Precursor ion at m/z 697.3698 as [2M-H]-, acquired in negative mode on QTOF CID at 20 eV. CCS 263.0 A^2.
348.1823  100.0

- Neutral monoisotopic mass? 349.1889
- Predicted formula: C19H27NO5
